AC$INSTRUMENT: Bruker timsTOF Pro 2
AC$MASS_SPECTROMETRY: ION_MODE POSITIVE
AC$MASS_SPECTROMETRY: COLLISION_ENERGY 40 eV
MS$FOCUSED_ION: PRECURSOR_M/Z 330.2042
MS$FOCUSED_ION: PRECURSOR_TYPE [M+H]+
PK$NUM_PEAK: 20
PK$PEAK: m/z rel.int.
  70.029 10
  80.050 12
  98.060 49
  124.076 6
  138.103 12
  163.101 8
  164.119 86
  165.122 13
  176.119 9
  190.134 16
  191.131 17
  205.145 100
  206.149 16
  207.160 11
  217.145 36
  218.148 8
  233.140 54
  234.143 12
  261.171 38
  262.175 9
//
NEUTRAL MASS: 329.1964
PRECURSOR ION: C16H24N7O+
FRAGMENTS: 233.140 C12H17N4O+; 205.145 C11H17N4+; 164.119 C9H14N3+
FORMULA: C16H23N7O
RDBE: 9
GROUPS: amide
SMILES: CC1c2nnc(C3CCCC3)n2CCN1C(=O)CCn1ccnn1
